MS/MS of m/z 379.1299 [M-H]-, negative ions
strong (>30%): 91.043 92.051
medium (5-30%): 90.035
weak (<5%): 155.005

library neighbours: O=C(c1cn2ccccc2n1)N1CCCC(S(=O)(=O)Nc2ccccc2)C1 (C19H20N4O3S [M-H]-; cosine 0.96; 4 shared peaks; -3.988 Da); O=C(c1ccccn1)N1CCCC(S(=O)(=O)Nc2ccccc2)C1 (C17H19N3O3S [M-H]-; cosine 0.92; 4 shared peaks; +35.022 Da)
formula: C19H22F2N2O2S
precursor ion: C19H21F2N2O2S-
name: 1-{[4-(difluoromethyl)phenyl]methyl}-N-phenylpiperidine-3-sulfonamide
smiles: O=S(=O)(Nc1ccccc1)C1CCCN(Cc2ccc(C(F)F)cc2)C1
instrument: Bruker timsTOF Pro 2
collision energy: 60 eV
ccs: 190.8
